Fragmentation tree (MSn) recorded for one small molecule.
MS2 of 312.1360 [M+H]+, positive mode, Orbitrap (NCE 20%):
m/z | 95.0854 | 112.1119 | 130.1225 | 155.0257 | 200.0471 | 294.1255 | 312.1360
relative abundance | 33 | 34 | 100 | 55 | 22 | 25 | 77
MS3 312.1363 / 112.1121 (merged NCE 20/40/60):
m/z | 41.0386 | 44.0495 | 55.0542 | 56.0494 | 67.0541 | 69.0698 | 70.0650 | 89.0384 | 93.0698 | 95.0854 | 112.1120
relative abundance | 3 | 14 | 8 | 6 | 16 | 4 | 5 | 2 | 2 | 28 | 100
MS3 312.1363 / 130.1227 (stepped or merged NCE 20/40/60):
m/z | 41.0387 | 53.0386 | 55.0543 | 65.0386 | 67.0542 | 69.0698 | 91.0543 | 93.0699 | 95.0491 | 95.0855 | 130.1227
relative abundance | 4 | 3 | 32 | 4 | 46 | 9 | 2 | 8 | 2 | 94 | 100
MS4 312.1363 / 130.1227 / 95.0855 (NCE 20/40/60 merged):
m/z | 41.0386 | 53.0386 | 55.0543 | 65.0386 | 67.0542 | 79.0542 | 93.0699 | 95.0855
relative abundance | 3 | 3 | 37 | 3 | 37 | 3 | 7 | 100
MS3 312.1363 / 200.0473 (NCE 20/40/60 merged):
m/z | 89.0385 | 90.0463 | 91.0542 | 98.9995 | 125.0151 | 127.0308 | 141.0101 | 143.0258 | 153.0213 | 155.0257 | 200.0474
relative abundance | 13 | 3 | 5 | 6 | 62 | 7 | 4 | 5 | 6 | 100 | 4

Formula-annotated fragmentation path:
C16H23ClNO3+, minus C9H9ClO3 gives C7H14N+
C16H23ClNO3+, minus C9H7ClO2 gives C7H16NO+, minus H5NO gives C7H11+
C16H23ClNO3+, minus C7H12O gives C9H11ClNO2+
Question: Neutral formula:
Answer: C16H22ClNO3
Question: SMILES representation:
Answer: COc1ccc(Cl)cc1CC(=O)NC1CCCCC1CO
